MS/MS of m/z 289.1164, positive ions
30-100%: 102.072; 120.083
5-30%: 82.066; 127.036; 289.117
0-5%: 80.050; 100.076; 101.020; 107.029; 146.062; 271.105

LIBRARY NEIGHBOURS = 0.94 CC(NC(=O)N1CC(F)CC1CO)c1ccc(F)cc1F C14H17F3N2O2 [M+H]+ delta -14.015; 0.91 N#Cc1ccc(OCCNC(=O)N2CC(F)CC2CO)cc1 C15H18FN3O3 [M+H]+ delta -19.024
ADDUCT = [M+H]+
CANDIDATE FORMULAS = C9H21ClN2O6 (+1.1 ppm), C13H15F3N2O2 (+1.9 ppm), C16H14F2N2O (+5.9 ppm), C6H12F4N8O (+7.3 ppm); 34 CHNOPSFCl formulas within 10 ppm
FORMULA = C13H15F3N2O2
PRECURSOR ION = C13H16F3N2O2+
FRAGMENTS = 120.083 C5H11FNO+, 102.072 C5H9FN+, 82.066 C5H8N+
SMILES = O=C(NCc1ccc(F)c(F)c1)N1CC(F)CC1CO
INSTRUMENT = Bruker timsTOF Pro 2
COLLISION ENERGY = stepped 20/40/60 eV
CCS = 164.3
